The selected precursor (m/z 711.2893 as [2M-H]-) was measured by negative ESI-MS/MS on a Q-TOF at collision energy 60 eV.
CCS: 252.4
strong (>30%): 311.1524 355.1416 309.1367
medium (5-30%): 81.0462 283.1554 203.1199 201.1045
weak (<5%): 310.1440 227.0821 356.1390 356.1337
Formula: C18H20N4O4
Fragments: 355.1416 C18H19N4O4-; 311.1524 C17H19N4O2-; 309.1367 C17H17N4O2-
Groups: carboxylic acid, amide, benzene ring, piperidine, pyrazole
Smiles: Cn1cc(C(=O)Nc2cccc(C(=O)N3CCCCC3C(=O)O)c2)cn1
